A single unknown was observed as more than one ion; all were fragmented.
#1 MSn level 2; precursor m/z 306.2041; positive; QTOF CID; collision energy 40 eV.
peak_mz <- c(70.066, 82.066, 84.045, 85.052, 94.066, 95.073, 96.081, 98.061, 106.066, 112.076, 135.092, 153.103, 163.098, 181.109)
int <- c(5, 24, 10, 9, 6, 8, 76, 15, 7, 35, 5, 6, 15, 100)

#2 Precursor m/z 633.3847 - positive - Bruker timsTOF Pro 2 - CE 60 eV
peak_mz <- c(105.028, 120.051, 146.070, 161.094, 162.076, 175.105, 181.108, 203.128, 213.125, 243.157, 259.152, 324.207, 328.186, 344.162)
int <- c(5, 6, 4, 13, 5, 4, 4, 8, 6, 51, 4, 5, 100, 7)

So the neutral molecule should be 305.1968 from 306.2041 as [M+H]+, 305.1977 from 633.3847 as [2M+Na]+.
1. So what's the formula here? C14H23N7O
2. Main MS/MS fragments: from the [2M+Na]+ precursor, 328.186 C14H23N7NaO+; 259.152 C12H20N4NaO+; 243.157 C12H20N4Na+; 203.128 C9H16N4Na+; 146.070 C8H8N3+
3. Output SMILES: CC(C)Cn1ncnc1CN1CCC(O)(Cn2ccnn2)C1
